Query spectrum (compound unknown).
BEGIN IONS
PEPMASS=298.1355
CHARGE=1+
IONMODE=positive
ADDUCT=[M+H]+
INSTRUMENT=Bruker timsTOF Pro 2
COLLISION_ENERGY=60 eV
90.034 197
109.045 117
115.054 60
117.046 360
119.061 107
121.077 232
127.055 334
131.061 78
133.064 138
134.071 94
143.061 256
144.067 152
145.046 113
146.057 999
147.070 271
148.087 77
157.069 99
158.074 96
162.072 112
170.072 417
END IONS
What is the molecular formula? C17H16FN3O. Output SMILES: Cc1ccnc(N2CC(O)CC2c2ccc(F)cc2)c1C#N.
